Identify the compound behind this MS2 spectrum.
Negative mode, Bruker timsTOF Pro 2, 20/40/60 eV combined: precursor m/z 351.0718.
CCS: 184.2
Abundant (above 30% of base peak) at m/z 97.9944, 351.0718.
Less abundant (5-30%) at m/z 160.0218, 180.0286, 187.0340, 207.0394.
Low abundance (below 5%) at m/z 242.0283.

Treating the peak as [M-H]- leaves a neutral of 351.0718 + 1.0073 = 352.0791 Da.
Of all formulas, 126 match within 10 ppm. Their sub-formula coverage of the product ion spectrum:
C18H13FN4OS -0.9 ppm, 100%
C12H12F4N4O4 -1.1 ppm, 100%
C11H13N8O4P -1.9 ppm, 100%
Tied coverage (C18H13FN4OS / C12H12F4N4O4). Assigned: C18H13FN4OS | -0.9 ppm | RDBE 14
Fragment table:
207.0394 C10H8FN2S-, loss of C8H4N2O
187.0340 C10H7N2S-, loss of C8H5FN2O
97.9944 C3H2N2S-, loss of C15H10FN2O
Fragments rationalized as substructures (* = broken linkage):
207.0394 *N=c1sccn1Cc1ccccc1F
187.0340 *N=c1sccn1Cc1ccccc1*
97.9944 *N=c1sccn1*
With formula C18H13FN4OS, the structure that explains the spectrum is O=C(N=c1sccn1Cc1ccccc1F)c1c[nH]c2ncccc12.
